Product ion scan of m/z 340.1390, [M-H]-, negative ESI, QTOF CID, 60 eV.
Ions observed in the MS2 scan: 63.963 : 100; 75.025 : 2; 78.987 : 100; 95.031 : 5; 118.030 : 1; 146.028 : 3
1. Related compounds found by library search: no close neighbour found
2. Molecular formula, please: C17H24FNO3S
3. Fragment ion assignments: 95.031 C6H4F-; 78.987 CH3O2S-; 63.963 O2S-
4. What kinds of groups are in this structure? amide, sulfone, benzene ring, aryl fluoride
5. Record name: N-[cyclopentyl(2-fluorophenyl)methyl]-3-methanesulfonyl-2-methylpropanamide
6. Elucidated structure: CC(CS(C)(=O)=O)C(=O)NC(c1ccccc1F)C1CCCC1
